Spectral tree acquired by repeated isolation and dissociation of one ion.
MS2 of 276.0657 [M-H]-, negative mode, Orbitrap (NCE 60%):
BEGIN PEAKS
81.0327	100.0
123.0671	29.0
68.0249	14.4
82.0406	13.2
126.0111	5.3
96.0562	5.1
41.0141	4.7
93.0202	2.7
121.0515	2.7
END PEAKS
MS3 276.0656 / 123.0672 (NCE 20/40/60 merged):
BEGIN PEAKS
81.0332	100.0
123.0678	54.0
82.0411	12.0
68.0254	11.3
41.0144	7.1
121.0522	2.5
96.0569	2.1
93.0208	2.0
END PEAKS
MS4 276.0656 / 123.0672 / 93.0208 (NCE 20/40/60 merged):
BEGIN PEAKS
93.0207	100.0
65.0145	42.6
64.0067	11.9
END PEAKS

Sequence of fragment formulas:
C12H11ClN5O-, minus C7H4ClNO gives C5H7N4-, minus C2H6 gives C3HN4-
1. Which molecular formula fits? C12H12ClN5O
2. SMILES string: O=C(Nc1ccccc1Cl)N1CCn2cnnc2C1
